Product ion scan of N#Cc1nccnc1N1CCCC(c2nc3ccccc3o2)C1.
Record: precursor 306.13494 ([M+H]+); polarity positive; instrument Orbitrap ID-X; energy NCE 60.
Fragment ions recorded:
"Mass","RA"
"120.04414","17"
"132.04401","20"
"147.06641","35"
"160.07555","68"
"170.05997","19"
"171.06787","24"
"186.09137","100"
"187.09787","53"
